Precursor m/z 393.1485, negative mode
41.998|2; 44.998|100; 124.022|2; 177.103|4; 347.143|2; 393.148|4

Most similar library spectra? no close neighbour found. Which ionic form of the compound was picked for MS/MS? [M+HCOO]-. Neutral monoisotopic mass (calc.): 348.1508. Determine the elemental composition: C18H24N2O3S. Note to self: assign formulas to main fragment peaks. 177.103 C10H13N2O-. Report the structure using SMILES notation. O=C(NCCCc1ccccc1)NCC(OCCO)c1cccs1. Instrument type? Orbitrap ID-X, MSn scans merged into one pseudo-MS2. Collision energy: NCE 15/20/40/60 merged.
